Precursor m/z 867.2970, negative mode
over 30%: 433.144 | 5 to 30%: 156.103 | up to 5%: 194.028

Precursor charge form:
[2M-H]-
What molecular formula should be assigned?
C21H26N2O6S
Exercise: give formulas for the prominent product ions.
156.103 C8H14NO2-
Resolved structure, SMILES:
CS(=O)(=O)c1ccc(-c2cnc(CCC(=O)N3CCCC(CCC(=O)O)C3)o2)cc1
Annotated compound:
3-(1-{3-[5-(4-methanesulfonylphenyl)-1,3-oxazol-2-yl]propanoyl}piperidin-3-yl)propanoic acid
Which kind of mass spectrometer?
Bruker timsTOF Pro 2
Energy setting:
20/40/60 eV combined
Collision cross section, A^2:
276.5
